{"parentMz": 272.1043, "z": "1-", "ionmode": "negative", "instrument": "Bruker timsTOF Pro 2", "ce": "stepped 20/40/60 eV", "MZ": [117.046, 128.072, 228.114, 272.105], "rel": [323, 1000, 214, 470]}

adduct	[M-H]-
formula	C14H15N3O3
precursor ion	C14H14N3O3-
smiles	c1cnc2[nH]cc(C(=O)N3CCCC(C(=O)O)C3)c2c1
